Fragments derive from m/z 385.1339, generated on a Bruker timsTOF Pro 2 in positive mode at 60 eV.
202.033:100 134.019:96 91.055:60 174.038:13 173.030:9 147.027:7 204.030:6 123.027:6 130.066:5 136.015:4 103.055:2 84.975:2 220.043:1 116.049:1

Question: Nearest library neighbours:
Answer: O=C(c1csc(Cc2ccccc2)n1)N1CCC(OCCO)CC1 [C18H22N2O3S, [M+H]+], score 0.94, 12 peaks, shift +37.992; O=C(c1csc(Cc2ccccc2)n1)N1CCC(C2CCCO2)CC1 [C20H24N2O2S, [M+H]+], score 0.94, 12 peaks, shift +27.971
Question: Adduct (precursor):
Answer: [M+H]+
Question: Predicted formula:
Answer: C19H20N4O3S
Question: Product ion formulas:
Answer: 202.033 C11H8NOS+, 174.038 C10H8NS+, 173.030 C10H7NS+, 136.015 C5H2N3O2+, 91.055 C7H7+
Question: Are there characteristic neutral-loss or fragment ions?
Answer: 91.055 = benzyl/tropylium
Question: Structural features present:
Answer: amide, methoxy, benzene ring, pyrrolidine, thiazole
Question: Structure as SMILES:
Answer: COC1CC(c2nnc(C)o2)N(C(=O)c2csc(Cc3ccccc3)n2)C1
